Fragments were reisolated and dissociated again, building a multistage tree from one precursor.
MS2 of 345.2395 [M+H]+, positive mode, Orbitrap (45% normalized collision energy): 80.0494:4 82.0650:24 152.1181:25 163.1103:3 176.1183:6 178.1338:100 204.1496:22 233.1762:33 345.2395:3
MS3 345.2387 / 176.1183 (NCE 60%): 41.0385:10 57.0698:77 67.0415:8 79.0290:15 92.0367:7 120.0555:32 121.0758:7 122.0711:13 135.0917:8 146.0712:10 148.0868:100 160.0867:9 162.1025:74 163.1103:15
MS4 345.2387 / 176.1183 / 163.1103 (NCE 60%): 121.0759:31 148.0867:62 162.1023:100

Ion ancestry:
C18H29N6O+, minus C8H15N3O gives C10H14N3+, minus CH gives C9H13N3+
Formula	C18H28N6O
Smiles	CC(C)c1noc(CN2CCN(c3ccc(C(C)(C)C)nn3)CC2)n1
